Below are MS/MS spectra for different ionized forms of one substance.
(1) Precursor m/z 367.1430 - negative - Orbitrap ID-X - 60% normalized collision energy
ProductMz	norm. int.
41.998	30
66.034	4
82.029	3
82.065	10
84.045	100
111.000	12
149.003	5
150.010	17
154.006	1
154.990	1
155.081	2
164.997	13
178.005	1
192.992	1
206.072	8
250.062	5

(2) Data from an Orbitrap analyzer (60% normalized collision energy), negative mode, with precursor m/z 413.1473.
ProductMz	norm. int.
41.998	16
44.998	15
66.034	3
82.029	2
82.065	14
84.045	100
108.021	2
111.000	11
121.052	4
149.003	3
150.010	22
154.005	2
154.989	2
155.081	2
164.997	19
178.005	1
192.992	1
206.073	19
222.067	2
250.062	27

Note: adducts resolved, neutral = 368.1503 from 367.1430 as [M-H]-, 368.1491 from 413.1473 as [M+HCOO]-.
Formula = C18H25ClN2O4
Fragments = from the [M+HCOO]- precursor, 250.062 C13H13ClNO2-, 206.073 C12H13ClN-, 150.010 C8H5ClN-, 84.045 C4H6NO-, 41.998 CNO-
Smiles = COC(=O)CCCNC(=O)C(CC(C)C)NC(=O)c1ccc(Cl)cc1
